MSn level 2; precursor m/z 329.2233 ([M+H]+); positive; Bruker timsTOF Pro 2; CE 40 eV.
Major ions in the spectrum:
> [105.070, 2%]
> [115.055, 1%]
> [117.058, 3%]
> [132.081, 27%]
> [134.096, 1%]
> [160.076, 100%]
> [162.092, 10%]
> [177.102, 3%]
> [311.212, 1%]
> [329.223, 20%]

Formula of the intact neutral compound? C20H28N2O2
Key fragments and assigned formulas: 162.092 C10H12NO+; 160.076 C10H10NO+; 132.081 C9H10N+; 117.058 C8H7N+
Q: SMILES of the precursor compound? C1(CNC(=O)c2ccc(C3CC3)nc2C)CCC2(CCCCC2)O1
